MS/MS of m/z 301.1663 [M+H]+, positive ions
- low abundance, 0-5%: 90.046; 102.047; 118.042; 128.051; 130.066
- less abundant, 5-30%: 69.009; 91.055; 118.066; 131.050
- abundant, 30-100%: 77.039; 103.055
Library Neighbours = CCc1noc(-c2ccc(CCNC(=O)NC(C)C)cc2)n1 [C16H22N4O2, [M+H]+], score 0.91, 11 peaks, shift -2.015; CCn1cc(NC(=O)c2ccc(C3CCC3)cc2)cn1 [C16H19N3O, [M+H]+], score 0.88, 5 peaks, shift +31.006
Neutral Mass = 300.1586
Formula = C16H20N4O2
Rdbe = 9
Smiles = CCc1noc(-c2ccc(CCNC(=O)N3CCC3)cc2)n1
Name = N-{2-[4-(3-ethyl-1,2,4-oxadiazol-5-yl)phenyl]ethyl}azetidine-1-carboxamide
Instrument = Bruker timsTOF Pro 2
Collision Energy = 60 eV
Ccs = 177.8
